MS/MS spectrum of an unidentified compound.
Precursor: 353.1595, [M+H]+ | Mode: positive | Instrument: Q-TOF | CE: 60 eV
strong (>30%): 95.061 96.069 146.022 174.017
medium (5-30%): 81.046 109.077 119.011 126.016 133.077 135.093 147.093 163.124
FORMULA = C17H19F3N4O
SMILES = Cn1ccnc1CC1CCN(C(=O)c2ccncc2C(F)(F)F)CC1
NAME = 4-{4-[(1-methyl-1H-imidazol-2-yl)methyl]piperidine-1-carbonyl}-3-(trifluoromethyl)pyridine
